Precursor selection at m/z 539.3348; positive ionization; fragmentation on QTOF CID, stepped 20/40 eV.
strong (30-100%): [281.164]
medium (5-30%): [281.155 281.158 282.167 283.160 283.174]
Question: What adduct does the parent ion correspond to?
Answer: [2M+Na]+
Question: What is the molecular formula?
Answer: C16H22N2O
